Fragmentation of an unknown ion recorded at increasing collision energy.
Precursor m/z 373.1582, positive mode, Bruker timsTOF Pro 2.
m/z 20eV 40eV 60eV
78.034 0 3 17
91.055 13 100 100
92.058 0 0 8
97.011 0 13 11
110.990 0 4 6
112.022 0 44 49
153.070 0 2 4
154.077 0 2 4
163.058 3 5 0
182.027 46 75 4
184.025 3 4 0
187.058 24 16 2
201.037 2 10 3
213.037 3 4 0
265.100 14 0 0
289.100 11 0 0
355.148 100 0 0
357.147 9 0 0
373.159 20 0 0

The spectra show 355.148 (C20H23N2O2S+) as the strongest signal at low energy, with 91.055 (C7H7+) taking its place at high energy.
Adduct	[M+H]+
Fragments	355.148 C20H23N2O2S+, 289.100 C15H17N2O2S+, 265.100 C13H17N2O2S+, 182.027 C8H8NO2S+, 112.022 C5H6NS+, 97.011 C5H5S+, 91.055 C7H7+, 78.034 C5H4N+
Formula	C20H24N2O3S
Smiles	CC(=O)NCc1ccc(C(=O)N(Cc2ccccc2)CC2(CO)CC2)s1
